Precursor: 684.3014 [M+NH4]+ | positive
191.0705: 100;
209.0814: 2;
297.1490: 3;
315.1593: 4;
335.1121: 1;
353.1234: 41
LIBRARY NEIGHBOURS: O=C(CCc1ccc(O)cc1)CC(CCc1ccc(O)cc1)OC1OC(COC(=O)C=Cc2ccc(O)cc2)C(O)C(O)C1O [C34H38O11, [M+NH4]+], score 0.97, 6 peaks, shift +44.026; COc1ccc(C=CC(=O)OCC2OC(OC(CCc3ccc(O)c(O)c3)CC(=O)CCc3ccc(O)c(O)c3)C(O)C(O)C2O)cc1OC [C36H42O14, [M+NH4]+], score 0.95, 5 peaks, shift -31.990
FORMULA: C36H42O12
PRECURSOR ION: C36H46NO12+
CLASS: Linear diarylheptanoids
SMILES: COc1ccc(C=CC(=O)OCC2OC(OC(CCc3ccc(O)cc3)CC(=O)CCc3ccc(O)cc3)C(O)C(O)C2O)cc1OC
INSTRUMENT: Orbitrap ID-X
COLLISION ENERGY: NCE 15%
